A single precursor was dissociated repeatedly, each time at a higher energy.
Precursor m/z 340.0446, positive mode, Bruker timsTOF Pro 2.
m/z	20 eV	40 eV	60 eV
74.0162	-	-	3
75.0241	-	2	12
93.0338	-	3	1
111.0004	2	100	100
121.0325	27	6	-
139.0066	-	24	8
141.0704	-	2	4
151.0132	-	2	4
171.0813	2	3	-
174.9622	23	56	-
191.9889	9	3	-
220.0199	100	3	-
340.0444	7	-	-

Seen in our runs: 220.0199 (C8H11ClNO2S+) tops the low-energy scan, 111.0004 (C6H4Cl+) tops the high-energy scan.
1. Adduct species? [M+H]+
2. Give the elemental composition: C12H18ClNO4S2
3. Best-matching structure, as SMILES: CCN(C(C)CS(C)(=O)=O)S(=O)(=O)c1ccccc1Cl
